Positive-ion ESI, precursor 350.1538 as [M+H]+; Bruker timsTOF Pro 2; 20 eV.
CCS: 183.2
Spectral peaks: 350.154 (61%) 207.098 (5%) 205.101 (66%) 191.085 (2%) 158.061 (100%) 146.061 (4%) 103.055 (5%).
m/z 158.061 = C10H8NO+. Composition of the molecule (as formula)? C17H23N3O3S. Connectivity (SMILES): CS(=O)(=O)NCC1CCCCN1Cc1ncc(-c2ccccc2)o1.
